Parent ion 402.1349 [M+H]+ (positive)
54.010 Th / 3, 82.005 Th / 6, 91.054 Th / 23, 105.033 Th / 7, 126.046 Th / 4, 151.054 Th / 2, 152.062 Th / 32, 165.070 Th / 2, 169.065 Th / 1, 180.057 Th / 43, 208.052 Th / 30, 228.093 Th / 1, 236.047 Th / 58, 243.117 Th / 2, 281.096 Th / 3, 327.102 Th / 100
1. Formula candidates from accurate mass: C11H18F3N7O6 (+1.4 ppm), C24H19NO5 (+3.2 ppm), C16H21ClF5N3O (-4.3 ppm); 71 CHNOPSFCl formulas within 5 ppm
2. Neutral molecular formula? C24H19NO5
3. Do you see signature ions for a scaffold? 91.054 = benzyl/tropylium
4. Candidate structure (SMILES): c12ccc(OCc3ccccc3)cc1c(C(=O)NCC(=O)O)c(-c1ccccc1)o2
5. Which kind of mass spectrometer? Orbitrap ID-X, MSn scans merged into one pseudo-MS2
6. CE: stepped or merged NCE 15/20/40/60
